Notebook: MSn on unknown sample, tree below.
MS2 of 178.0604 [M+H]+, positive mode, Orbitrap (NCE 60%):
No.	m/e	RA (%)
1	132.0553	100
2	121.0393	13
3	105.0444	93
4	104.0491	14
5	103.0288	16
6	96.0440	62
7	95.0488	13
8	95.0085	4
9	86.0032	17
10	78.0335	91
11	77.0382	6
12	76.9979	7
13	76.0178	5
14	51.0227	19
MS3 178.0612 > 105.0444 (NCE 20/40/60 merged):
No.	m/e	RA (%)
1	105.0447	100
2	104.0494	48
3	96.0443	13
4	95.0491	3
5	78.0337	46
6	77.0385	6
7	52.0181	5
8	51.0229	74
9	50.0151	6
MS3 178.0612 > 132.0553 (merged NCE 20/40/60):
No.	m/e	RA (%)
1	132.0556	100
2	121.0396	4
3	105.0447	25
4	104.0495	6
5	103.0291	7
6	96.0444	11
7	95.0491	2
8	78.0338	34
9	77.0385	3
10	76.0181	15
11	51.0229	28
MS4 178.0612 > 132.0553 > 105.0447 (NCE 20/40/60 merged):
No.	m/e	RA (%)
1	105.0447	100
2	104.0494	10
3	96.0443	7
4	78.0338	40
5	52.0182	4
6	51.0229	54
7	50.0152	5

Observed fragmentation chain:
C8H8N3O2+ -(CH2O2)-> C7H6N3+ -(CHN)-> C6H5N2+
1. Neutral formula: C8H7N3O2
2. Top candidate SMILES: O=C(O)Cn1ncc2cccnc21
